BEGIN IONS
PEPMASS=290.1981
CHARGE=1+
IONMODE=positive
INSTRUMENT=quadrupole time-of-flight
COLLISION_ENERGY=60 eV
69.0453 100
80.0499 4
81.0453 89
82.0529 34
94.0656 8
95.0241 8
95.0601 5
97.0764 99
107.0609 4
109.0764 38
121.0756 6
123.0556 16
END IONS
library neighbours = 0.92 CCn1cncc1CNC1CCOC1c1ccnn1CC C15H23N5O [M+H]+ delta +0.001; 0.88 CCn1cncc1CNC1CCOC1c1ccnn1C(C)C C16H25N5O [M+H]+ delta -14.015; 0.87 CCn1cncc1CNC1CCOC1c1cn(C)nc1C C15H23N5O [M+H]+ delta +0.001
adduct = [M+H]+
formula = C15H23N5O
precursor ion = C15H24N5O+
fragments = 109.0764 C6H9N2+, 97.0764 C5H9N2+, 82.0529 C4H6N2+, 81.0453 C4H5N2+, 69.0453 C3H5N2+
groups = secondary amine, imidazole, pyrazole
smiles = CCn1cncc1CNCC1CCCOC1c1cn[nH]c1
